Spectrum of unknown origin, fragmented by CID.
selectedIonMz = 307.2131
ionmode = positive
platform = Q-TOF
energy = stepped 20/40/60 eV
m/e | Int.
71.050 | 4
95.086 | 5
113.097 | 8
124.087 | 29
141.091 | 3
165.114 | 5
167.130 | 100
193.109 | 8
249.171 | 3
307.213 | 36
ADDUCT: [M+H]+
NEUTRAL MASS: 306.2056
PRECURSOR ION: C16H27N4O2+
FRAGMENTS: 193.109 C9H13N4O+; 167.130 C8H15N4+; 165.114 C8H13N4+; 124.087 C6H10N3+; 113.097 C7H13O+; 95.086 C7H11+; 71.050 C4H7O+
FORMULA: C16H26N4O2
RDBE: 6
GROUPS: amide, aniline nitrogen, piperazine, pyrazole
SMILES: CCC1OCCCC1C(=O)N1CCN(c2cc(C)[nH]n2)CC1
